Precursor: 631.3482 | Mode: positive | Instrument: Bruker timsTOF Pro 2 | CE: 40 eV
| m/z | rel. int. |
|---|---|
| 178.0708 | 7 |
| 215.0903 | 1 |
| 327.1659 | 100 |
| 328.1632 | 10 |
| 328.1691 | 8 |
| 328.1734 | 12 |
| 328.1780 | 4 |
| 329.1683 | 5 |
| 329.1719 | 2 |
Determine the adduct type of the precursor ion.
[2M+Na]+
What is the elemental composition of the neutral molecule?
C17H24N2O3
